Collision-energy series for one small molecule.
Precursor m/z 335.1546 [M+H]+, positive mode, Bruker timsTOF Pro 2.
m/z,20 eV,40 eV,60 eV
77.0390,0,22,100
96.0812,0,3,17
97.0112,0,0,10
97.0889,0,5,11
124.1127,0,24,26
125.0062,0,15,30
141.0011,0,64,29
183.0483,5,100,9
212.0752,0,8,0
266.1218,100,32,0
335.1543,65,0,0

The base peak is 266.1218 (C14H20NO2S+) when the collision energy is low and 77.0390 (C6H5+) when it is high.
{"fragments": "266.1218 C14H20NO2S+, 183.0483 C9H11O2S+, 141.0011 C6H5O2S+, 125.0062 C6H5OS+, 124.1127 C8H14N+, 97.0889 C6H11N+, 96.0812 C6H10N+, 77.0390 C6H5+", "formula": "C16H22N4O2S", "smiles": "O=S(=O)(CCCN1CCCC1Cn1cncn1)c1ccccc1"}
